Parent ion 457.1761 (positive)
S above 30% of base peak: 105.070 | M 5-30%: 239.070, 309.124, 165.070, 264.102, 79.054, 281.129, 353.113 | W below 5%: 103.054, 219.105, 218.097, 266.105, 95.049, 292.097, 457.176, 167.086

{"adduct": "[M+H]+", "formula": "C27H24N2O5", "fragments": "309.124 C18H17N2O3+, 165.070 C13H9+, 105.070 C8H9+", "smiles": "Cc1noc(-c2ccc(-c3ccc(CC(=O)O)cc3)cc2)c1NC(=O)OC(C)c1ccccc1", "instrument": "Orbitrap ID-X", "collision_energy": "stepped or merged NCE 15/20/60"}
